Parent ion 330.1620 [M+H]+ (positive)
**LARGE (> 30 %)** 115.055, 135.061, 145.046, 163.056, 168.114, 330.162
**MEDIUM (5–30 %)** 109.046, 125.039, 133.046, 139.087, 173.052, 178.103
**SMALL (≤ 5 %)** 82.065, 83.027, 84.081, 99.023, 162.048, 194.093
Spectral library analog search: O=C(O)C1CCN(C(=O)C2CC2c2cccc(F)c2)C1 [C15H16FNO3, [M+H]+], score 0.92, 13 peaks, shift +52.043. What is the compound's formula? C18H20FN3O2. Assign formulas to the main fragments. 163.056 C10H8FO+; 145.046 C10H6F+; 135.061 C9H8F+. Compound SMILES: Cc1noc(C2CCCN(C(=O)C3CC3c3ccccc3F)C2)n1. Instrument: Bruker timsTOF Pro 2. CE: 20/40/60 eV combined. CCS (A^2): 178.1.
